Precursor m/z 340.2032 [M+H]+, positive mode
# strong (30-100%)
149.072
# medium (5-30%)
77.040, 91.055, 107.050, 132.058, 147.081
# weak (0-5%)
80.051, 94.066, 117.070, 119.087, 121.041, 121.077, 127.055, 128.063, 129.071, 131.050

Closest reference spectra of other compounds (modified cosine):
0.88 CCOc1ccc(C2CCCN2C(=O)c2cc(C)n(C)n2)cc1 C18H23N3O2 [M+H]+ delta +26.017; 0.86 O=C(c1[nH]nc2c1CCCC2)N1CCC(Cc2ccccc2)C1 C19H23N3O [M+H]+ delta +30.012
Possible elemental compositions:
C20H25N3O2 (+3.7 ppm), C10H23F2N9O2 (+4.9 ppm), C17H29N3O2S (-6.3 ppm), C15H25F4N3O (+7.5 ppm); 27 CHNOPSFCl formulas within 10 ppm
Anyone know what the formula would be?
C20H25N3O2
Elemental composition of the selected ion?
C20H26N3O2+
Fragment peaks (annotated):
149.072 C8H9N2O+; 107.050 C7H7O+; 91.055 C7H7+
List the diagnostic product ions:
91.055 = benzyl/tropylium, 77.040 = phenyl
Which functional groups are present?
amide, benzene ring, pyrrolidine, pyrazole
Resolved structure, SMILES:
c1cc(OCC)ccc1C1CCCN1C(=O)c1[nH]nc2c1CCCC2
Which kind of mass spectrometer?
Bruker timsTOF Pro 2
Energy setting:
60 eV
CCS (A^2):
187.4
